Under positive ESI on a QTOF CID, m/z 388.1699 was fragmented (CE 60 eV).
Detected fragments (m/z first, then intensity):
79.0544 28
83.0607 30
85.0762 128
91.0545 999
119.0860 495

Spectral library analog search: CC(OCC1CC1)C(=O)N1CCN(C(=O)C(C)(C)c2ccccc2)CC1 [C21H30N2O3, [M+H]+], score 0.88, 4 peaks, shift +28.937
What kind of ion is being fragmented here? [M+H]+
Formula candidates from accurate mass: C12H27ClFN7O2S (+1.7 ppm), C20H25N3O3S (+2.5 ppm), C13H22FN9O2S (+6.5 ppm), C15H23F2N7OS (-6.9 ppm), C17H27ClFN5S (-8.7 ppm); 95 CHNOPSFCl formulas within 10 ppm
Elemental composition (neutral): C20H25N3O3S
Which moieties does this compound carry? amide; sulfonamide; benzene ring; pyridine; piperazine
Tentative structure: CC(C)(CC(=O)N1CCN(S(=O)(=O)c2cccnc2)CC1)c1ccccc1
